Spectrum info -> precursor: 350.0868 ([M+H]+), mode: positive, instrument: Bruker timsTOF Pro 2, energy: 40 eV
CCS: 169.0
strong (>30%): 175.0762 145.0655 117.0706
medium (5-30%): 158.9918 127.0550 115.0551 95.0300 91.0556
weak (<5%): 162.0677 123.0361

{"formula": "C17H16FNO4S", "smiles": "O=S(=O)(c1ccc(F)cc1)N1CCCC1c1ccc2c(c1)OCO2"}
